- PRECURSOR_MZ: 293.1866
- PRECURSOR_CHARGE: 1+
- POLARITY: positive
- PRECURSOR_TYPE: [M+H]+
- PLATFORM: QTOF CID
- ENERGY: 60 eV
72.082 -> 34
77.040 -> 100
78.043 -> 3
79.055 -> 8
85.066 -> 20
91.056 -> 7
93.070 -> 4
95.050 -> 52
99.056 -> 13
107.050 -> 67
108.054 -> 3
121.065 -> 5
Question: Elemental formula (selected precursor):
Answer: C16H25N2O3+
Question: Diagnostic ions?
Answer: 77.040 = phenyl
Question: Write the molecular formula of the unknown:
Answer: C16H24N2O3
Question: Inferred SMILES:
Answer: CC(NC(=O)NC1(C)CCOC1)C(C)Oc1ccccc1
Question: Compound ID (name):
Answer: 3-(3-methyloxolan-3-yl)-1-(3-phenoxybutan-2-yl)urea
